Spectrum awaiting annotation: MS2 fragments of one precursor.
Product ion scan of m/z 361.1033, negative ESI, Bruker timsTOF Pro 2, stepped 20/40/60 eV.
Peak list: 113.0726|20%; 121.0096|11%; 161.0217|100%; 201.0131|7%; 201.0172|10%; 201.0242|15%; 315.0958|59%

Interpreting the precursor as [M+HCOO]- gives M = 361.1033 - 44.9982, i.e. 316.1051 Da.
Of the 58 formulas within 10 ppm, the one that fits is C14H15F3N2O3 (+5.1 ppm, RDBE 7).
Main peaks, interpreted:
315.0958 C14H14F3N2O3-, loss of formic acid from the adduct (CH2O2)
201.0172 C9H4F3O2-, loss of C6H12N2O3
161.0217 C7H4F3O-, loss of C8H12N2O4
121.0096 C7H2FO-, loss of C8H14F2N2O4
113.0726 C5H9N2O-, loss of C10H7F3O4
Substructures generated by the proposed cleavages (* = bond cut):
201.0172 *C(=O)COc1ccc(C(F)(F)F)cc1
161.0217 *Oc1ccc(C(F)(F)F)cc1
113.0726 *N1CCC(C(N)=O)C1
Identity: 1-{2-[4-(trifluoromethyl)phenoxy]acetyl}pyrrolidine-3-carboxamide, C14H15F3N2O3, structure NC(=O)C1CCN(C(=O)COc2ccc(C(F)(F)F)cc2)C1.
